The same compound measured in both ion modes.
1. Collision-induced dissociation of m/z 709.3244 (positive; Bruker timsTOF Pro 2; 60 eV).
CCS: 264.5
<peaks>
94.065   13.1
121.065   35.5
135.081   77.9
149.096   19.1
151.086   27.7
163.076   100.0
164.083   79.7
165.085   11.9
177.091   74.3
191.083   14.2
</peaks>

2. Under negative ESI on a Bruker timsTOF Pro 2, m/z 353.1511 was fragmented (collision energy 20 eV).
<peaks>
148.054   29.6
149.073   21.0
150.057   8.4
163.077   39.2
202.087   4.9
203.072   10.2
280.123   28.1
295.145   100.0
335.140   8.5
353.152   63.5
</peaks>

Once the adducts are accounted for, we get 354.1586 from 709.3244 as [2M+H]+; 354.1584 from 353.1511 as [M-H]-.
Molecular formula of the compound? C20H22N2O4. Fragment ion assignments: from the [M-H]- precursor, 295.145 C18H19N2O2-; 280.123 C17H16N2O2-; 163.077 C10H11O2-; 149.073 C8H9N2O-; 148.054 C9H8O2-. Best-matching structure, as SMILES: C=CCc1cc(OC)ccc1OCC(=O)Nc1cccc(C(=O)NC)c1.
